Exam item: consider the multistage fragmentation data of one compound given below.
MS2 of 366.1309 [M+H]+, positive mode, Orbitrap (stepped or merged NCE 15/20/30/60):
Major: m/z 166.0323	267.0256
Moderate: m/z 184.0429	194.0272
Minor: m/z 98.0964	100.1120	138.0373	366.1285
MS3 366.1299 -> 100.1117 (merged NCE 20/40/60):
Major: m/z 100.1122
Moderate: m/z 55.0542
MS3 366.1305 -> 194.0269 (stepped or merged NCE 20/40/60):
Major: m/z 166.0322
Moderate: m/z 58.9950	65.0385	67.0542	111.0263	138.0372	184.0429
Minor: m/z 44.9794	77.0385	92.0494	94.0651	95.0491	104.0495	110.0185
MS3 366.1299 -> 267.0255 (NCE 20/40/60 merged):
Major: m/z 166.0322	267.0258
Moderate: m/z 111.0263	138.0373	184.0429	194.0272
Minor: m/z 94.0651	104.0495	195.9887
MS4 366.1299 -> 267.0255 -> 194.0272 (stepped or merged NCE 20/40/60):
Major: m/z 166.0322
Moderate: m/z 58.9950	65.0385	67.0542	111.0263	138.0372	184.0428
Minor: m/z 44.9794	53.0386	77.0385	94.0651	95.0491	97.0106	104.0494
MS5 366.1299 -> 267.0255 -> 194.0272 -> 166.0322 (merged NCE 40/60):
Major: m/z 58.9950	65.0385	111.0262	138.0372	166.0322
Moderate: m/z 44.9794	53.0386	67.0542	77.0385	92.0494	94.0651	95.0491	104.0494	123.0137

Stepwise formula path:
C17H24N3O2S2+ -(C11H10N2O2S2)-> C6H14N+
C17H24N3O2S2+ -(C6H13N)-> C11H11N2O2S2+
Question: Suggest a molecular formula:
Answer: C17H23N3O2S2
Question: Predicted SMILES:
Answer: C1CCCCCN1C(=O)CSc1nc2sc(C)c(C)c2c(=O)n1C
